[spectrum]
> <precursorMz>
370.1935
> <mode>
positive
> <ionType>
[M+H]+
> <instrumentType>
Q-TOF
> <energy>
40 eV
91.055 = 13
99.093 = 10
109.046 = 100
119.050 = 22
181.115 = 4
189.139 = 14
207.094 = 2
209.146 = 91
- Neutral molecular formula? C21H24FN3O2
- In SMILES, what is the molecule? O=C(NC1COc2ccccc21)N1CCCN(Cc2ccc(F)cc2)CC1
